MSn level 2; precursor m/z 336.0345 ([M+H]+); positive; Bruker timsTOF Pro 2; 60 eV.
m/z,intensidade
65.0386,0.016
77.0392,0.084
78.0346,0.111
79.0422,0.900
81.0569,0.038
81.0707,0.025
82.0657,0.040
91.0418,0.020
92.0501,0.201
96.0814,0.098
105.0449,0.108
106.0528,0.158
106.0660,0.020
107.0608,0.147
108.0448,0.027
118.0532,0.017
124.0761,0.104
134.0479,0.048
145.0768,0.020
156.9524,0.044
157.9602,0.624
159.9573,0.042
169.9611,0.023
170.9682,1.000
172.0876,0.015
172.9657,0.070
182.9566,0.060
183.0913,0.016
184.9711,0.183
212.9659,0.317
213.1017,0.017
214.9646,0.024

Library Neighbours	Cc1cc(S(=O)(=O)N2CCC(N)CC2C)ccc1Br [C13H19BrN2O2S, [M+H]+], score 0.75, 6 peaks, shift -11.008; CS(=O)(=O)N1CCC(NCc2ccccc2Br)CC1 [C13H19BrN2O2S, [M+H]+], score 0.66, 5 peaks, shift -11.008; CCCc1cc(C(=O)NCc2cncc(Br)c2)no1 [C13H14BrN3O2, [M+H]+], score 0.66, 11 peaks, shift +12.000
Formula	C14H14BrN3O2
Fragments	170.9682 C6H6BrN+; 157.9602 C5H5BrN+; 79.0422 C5H5N+
Groups	amide; pyridine; aryl bromide
Smiles	C1CCCc2onc(C(=O)NCc3ccncc3Br)c21
